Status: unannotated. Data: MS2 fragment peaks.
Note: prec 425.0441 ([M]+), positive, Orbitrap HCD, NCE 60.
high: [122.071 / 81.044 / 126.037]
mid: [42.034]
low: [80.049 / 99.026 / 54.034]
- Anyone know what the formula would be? C12H19N4O7P2S+
- Metabolite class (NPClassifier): Alkaloids / Nicotinic acid alkaloids / Pyridine alkaloids
- What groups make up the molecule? aniline nitrogen, phosphate, thiazole, pyrimidine
- Give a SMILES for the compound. O=P(O)(O)OP(=O)(O)OCCc1sc[n+](Cc2cnc(C)nc2N)c1C
- Name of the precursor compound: thiamine diphosphate
